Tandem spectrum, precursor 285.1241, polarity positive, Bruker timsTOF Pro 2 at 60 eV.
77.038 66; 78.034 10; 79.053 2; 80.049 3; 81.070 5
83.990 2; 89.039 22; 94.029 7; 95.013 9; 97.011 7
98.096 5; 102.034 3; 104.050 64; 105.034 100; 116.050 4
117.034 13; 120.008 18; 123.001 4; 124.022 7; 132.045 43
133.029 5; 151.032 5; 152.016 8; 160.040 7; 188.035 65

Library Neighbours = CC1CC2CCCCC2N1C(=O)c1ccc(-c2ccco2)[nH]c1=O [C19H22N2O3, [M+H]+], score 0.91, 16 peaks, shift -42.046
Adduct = [M+H]+
Formula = C16H16N2O3
Fragments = 188.035 C10H6NO3+, 132.045 C8H6NO+, 105.034 C7H5O+, 104.050 C7H6N+, 77.038 C6H5+
Rdbe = 10
Groups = amide; pyridine; piperidine; pyrrolidine; furan
Smiles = O=C(c1ccc(-c2ccco2)[nH]c1=O)N1CC2CCC1C2
